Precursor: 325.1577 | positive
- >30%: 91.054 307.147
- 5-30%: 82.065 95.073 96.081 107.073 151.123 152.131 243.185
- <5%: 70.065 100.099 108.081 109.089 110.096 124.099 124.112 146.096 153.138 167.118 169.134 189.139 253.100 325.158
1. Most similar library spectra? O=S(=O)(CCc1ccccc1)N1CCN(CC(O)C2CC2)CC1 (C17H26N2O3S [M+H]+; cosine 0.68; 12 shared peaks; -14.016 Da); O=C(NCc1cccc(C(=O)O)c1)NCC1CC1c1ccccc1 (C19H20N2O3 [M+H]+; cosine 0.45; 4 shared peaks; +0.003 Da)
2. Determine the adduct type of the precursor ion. [M+H]+
3. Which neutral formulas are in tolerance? C16H24N2O3S (-1.0 ppm), C9H18F6N6 (+2.2 ppm), C13H22F2N2O5 (+2.3 ppm); 20 CHNOPSFCl formulas within 5 ppm
4. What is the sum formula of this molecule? C16H24N2O3S
5. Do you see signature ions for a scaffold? 91.054 = benzyl/tropylium
6. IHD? 6
7. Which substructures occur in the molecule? alcohol; tertiary amine; sulfonamide; benzene ring; piperazine
8. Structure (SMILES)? O=S(=O)(Cc1ccccc1)N1CCN(CC(O)C2CC2)CC1
9. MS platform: Orbitrap ID-X
10. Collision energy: NCE 30%
